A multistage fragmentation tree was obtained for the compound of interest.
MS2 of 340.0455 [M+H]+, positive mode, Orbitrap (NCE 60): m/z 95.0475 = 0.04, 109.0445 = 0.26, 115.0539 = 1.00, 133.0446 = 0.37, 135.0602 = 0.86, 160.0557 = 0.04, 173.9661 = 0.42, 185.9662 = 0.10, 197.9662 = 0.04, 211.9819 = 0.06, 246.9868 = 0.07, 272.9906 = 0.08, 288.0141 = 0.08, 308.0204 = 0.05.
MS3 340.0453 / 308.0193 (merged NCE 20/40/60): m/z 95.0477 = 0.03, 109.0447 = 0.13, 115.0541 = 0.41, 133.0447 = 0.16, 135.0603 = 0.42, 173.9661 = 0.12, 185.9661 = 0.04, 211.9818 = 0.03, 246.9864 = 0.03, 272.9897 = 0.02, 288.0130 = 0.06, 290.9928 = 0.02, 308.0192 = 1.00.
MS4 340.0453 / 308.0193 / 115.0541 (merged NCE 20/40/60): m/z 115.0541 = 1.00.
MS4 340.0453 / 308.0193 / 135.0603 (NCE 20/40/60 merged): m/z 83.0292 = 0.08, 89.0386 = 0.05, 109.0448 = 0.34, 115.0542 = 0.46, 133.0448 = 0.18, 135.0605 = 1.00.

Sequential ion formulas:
C14H16BrFN3O+, minus CH4O gives C13H12BrFN3+, minus C4H5BrFN3 gives C9H7+
C14H16BrFN3O+, minus CH4O gives C13H12BrFN3+, minus C4H4BrN3 gives C9H8F+
1. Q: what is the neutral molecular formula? C14H15BrFN3O
2. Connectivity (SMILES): COC(C)(CNc1ncc(Br)cn1)c1ccccc1F
3. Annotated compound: 5-Bromo-N-[2-(2-fluorophenyl)-2-methoxypropyl]pyrimidin-2-amine
